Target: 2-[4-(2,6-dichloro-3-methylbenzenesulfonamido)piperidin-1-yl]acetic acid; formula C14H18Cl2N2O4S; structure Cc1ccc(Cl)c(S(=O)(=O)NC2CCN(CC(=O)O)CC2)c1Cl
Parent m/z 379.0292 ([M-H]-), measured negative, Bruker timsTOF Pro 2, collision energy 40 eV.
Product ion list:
74.024/12 "C2H4NO2-"
77.965/52 "NO2S-"
139.088/97 "C7H11N2O-"
158.976/9
175.054/29 "C6H11N2O2S-"
201.973/11 "C7H5ClNO2S-"
219.045/100 "C7H11N2O4S-"
237.951/55 "C7H6Cl2NO2S-"
CCS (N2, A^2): 180.9
